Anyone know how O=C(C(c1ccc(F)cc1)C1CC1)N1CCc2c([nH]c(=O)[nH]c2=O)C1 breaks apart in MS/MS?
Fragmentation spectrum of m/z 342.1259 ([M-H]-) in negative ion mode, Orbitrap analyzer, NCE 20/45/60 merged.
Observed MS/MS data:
Strong [>30%]: 41.9981 [CNO-], 342.1258 [C18H17FN3O3-] | Medium [5-30%]: 164.0459 [C7H6N3O2-], 165.0537 [C7H7N3O2-] | Weak [<5%]: 137.0352 [C6H5N2O2-], 138.0432 [C6H6N2O2-], 166.0614 [C7H8N3O2-]
